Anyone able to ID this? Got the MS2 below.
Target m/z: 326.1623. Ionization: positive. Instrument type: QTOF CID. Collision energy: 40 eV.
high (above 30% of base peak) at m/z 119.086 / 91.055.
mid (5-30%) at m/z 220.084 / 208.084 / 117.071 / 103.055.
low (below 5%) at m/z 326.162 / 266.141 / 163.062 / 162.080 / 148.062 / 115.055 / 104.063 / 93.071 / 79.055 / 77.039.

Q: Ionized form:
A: [M+H]+
Q: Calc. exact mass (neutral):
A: 325.1539
Q: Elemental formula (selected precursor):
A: C17H20N5O2+
Q: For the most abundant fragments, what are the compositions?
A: 220.084 C9H10N5O2+, 208.084 C8H10N5O2+, 119.086 C9H11+, 117.071 C9H9+, 91.055 C7H7+
Q: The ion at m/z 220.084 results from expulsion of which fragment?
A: C8H10
Q: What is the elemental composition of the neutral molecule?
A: C17H19N5O2
Q: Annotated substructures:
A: ester; methoxy; aniline nitrogen; benzene ring; pyrazole; pyrimidine
Q: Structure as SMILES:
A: c1(CCNc2ncnc3c2cnn3CC(=O)OC)cccc(C)c1
